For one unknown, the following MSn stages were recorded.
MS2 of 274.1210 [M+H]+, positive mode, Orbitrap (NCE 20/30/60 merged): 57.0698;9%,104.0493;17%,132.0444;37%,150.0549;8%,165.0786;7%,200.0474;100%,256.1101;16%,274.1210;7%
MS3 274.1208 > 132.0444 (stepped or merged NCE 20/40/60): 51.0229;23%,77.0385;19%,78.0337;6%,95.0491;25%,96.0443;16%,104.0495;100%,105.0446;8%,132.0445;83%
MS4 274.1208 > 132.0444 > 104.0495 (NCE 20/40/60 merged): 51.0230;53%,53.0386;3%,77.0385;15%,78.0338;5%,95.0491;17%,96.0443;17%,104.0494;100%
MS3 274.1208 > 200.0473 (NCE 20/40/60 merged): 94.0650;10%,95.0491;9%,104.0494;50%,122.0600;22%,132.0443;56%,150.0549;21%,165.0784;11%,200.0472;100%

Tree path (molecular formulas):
C13H21ClNO3+ -(C5H15ClO2)-> C8H6NO+ -(CO)-> C7H6N+
C13H21ClNO3+ -(C4H10O)-> C9H11ClNO2+
{"formula": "C13H20ClNO3", "smiles": "COc1c(O)ccc(C(O)CNC(C)(C)C)c1Cl"}
